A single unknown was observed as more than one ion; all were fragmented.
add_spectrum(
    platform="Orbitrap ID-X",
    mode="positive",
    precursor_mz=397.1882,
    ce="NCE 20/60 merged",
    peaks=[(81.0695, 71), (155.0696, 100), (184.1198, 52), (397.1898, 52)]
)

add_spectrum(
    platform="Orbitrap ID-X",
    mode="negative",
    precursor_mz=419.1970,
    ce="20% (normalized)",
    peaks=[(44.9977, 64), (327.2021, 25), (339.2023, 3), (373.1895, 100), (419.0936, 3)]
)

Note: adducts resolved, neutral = 374.1990 from 397.1882 as [M+Na]+; 374.1988 from 419.1970 as [M+HCOO]-.
{"formula": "C16H30N4O4S", "fragments": "from the [M+Na]+ precursor, 184.1198 C9H16N2O2+; 155.0696 C8H11O3+; 81.0695 C6H9+", "smiles": "C(CCCC1SCC2NC(=O)NC21)C(=O)NCCOCCOCCN"}
